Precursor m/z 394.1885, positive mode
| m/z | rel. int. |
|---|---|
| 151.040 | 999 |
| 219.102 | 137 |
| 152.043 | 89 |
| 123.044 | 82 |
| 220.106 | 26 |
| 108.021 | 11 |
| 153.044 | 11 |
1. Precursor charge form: [M+H]+
2. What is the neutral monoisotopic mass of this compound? 393.1801
3. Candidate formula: C21H23N5O3
4. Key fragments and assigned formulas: 219.102 C13H15O3+, 151.040 C8H7O3+, 123.044 C7H7O2+
5. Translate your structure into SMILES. COc1ccc(C(=O)Nc2ccnn2-c2ccc(C)nn2)cc1OC1CCCC1
6. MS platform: Bruker timsTOF Pro 2
7. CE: 40 eV
8. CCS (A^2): 202.2
